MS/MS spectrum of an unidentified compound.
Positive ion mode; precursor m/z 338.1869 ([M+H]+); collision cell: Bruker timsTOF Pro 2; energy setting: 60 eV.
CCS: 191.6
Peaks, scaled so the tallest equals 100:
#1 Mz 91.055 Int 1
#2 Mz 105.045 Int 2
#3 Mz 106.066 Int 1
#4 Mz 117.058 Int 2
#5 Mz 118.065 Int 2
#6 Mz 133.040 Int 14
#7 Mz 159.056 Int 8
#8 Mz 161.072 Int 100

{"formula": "C20H23N3O2", "smiles": "O=C(Nc1cnc2c(c1)CCC2)N1CCOC(c2ccccc2)CC1"}
